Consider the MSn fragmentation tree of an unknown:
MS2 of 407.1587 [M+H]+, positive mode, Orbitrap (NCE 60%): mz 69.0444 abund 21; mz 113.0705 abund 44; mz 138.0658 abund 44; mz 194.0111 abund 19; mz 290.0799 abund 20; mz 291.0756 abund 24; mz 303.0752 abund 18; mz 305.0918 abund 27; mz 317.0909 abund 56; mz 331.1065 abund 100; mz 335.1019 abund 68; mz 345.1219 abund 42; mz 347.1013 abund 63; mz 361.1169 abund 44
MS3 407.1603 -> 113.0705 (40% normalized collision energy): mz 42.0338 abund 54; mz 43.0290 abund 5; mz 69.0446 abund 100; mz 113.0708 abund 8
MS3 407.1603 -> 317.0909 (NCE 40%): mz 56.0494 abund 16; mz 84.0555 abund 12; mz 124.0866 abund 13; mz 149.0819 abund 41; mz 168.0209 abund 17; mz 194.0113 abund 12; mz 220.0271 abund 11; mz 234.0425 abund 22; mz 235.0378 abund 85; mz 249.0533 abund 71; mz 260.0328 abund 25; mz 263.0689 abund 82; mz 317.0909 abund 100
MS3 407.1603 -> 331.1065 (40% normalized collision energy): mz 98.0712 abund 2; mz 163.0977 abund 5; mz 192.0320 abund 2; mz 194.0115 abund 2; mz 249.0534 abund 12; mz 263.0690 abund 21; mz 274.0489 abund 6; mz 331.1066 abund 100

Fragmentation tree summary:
C18H24ClN6O3+ -(C4H10O2)-> C14H14ClN6O+
C18H24ClN6O3+ -(C3H8O2)-> C15H16ClN6O+
Formula: C18H23ClN6O3
Smiles: COc1ccc(Cl)cc1Nc1nc(N2CCOCC2)nc(N2CCOCC2)n1
